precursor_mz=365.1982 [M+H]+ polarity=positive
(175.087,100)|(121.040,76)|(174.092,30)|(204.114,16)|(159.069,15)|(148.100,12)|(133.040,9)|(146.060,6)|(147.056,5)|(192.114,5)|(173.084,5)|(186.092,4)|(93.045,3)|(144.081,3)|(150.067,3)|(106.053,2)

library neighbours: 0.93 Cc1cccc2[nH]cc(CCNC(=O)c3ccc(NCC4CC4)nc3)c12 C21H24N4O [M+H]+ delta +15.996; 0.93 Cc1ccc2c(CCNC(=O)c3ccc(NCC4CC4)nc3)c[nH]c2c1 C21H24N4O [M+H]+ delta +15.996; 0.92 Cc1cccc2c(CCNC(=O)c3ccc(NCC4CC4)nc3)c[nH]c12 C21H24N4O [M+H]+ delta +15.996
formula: C21H24N4O2
fragments: 204.114 C11H14N3O+; 175.087 C10H11N2O+; 174.092 C11H12NO+; 148.100 C9H12N2+; 121.040 C6H5N2O+
smiles: COc1cccc2[nH]cc(CCNC(=O)c3ccc(NCC4CC4)nc3)c12
name: 6-[(cyclopropylmethyl)amino]-N-[2-(4-methoxy-1H-indol-3-yl)ethyl]pyridine-3-carboxamide
instrument: Bruker timsTOF Pro 2
collision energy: 40 eV
ccs: 189.9
